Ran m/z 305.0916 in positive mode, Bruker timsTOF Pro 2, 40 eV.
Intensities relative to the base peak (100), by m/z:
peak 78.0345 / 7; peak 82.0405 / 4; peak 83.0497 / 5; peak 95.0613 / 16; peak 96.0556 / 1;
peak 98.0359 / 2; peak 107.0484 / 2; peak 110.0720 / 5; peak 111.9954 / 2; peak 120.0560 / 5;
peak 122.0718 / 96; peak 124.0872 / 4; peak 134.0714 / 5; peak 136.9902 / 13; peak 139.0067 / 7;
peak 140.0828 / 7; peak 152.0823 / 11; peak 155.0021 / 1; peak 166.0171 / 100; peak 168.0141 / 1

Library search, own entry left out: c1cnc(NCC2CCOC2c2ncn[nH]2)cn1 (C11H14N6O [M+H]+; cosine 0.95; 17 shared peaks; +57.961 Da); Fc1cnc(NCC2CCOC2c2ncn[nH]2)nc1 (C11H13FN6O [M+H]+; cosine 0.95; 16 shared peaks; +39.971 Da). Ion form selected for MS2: [M+H]+. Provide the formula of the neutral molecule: C13H13ClN6O. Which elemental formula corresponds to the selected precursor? C13H14ClN6O+. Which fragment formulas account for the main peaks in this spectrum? 166.0171 C7H5ClN3+; 152.0823 C7H10N3O+; 140.0828 C6H10N3O+; 139.0067 C6H4ClN2+; 136.9902 C6H2ClN2+; 122.0718 C6H8N3+; 83.0497 C5H7O+; 78.0345 C5H4N+. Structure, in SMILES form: C(Nc1ccc(Cl)c(C#N)n1)C1CCOC1c1ncn[nH]1.
